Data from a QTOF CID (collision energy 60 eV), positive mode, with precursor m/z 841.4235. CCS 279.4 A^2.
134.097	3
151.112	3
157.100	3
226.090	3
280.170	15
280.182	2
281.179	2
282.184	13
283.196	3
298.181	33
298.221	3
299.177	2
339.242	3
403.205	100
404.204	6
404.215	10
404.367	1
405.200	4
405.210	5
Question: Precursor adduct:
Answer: [2M+H]+
Question: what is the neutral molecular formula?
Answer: C22H32N2O4S
Question: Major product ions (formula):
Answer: 403.205 C22H31N2O3S+; 298.181 C19H24NO2+; 280.170 C19H22NO+; 151.112 C10H15O+; 134.097 C9H12N+
Question: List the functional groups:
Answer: amide, alcohol, sulfonamide, benzene ring
Question: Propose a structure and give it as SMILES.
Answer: CC(C)NS(=O)(=O)Cc1ccc(CNC(=O)C23CC4CC(CC(O)(C4)C2)C3)cc1
Question: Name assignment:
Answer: 3-hydroxy-N-[(4-{[(propan-2-yl)sulfamoyl]methyl}phenyl)methyl]adamantane-1-carboxamide
